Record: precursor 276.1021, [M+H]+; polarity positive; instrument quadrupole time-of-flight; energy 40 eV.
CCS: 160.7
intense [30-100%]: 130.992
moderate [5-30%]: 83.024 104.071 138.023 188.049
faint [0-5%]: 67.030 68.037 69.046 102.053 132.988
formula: C10H17N3O4S
fragments: 188.049 C6H10N3O2S+, 138.023 C3H8NO3S+, 130.992 C3H3N2O2S+, 104.071 C4H10NO2+
groups: carboxylic acid; sulfonamide; pyrazole
smiles: CC(C(=O)O)N(C)S(=O)(=O)c1cnn(C(C)C)c1
